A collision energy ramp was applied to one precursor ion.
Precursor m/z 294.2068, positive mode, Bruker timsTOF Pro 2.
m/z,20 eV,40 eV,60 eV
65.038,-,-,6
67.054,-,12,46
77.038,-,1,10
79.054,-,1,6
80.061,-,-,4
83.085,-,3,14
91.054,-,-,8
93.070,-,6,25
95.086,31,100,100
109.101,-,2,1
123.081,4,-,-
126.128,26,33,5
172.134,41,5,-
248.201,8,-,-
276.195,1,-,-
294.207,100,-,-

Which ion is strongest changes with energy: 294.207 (C17H28NO3+) at the low end, 95.086 (C7H11+) at the high end.
{"adduct": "[M+H]+", "fragments": "172.134 C9H18NO2+; 126.128 C8H16N+; 95.086 C7H11+; 93.070 C7H9+; 83.085 C6H11+; 67.054 C5H7+", "formula": "C17H27NO3", "smiles": "O=C(NC(CC1CCCCC1)C(=O)O)C1CCC2CC2C1"}
